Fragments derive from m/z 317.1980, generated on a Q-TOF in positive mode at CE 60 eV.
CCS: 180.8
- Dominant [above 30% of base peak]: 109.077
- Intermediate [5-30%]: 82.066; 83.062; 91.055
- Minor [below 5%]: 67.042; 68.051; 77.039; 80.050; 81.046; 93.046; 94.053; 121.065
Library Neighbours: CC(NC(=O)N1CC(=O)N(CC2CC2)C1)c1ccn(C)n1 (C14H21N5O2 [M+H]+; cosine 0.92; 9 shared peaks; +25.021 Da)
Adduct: [M+H]+
Candidate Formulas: C9H26ClFN8O (+1.6 ppm), C8H26FN8O2P (+2.2 ppm), C17H24N4O2 (+2.5 ppm), C15H29N2O3P (-2.7 ppm), C17H32OS2 (+4.0 ppm); 18 CHNOPSFCl formulas within 10 ppm
Formula: C17H24N4O2
Diagnostic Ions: 77.039 = phenyl
Smiles: Cc1ccc(OCC(C)NC(=O)NC(C)c2cnn(C)c2)cc1
